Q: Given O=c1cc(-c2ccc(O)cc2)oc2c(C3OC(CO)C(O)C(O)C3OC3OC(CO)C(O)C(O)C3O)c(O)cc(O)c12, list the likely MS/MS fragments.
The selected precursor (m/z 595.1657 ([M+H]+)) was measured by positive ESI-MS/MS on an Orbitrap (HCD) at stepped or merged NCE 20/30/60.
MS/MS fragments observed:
85.0283|0.09 <C4H5O2+>
267.0654|0.16 <C16H11O4+>
281.0815|0.11 <C17H13O4+>
283.0606|0.75 <C16H11O5+>
284.0684|0.12 <C16H12O5+>
287.0557|0.13 <C15H11O6+>
295.0606|0.14 <C17H11O5+>
309.0762|0.29 <C18H13O5+>
313.0711|1.00 <C17H13O6+>
323.0918|0.13
337.0710|0.69 <C19H13O6+>
367.0815|0.39 <C20H15O7+>
379.0820|0.31 <C21H15O7+>
397.0924|0.35 <C21H17O8+>
415.1031|0.50 <C21H19O9+>
433.1134|0.94 <C21H21O10+>
